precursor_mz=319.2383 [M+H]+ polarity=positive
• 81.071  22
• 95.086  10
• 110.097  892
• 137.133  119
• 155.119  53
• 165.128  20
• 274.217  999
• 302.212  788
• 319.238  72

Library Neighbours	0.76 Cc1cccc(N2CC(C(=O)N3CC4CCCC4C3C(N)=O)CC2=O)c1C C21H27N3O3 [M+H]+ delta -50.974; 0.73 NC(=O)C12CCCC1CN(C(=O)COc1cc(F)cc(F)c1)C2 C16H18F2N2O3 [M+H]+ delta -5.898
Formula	C19H30N2O2
Fragments	302.212 C19H28NO2+; 274.217 C18H28NO+; 110.097 C7H12N+
Rdbe	6
Groups	amide; pyrrolidine
Smiles	NC(=O)C1C2CCCC2CN1C(=O)C1CCC2CCCCC2C1
Instrument	Bruker timsTOF Pro 2
Collision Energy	20 eV
Ccs	182.5
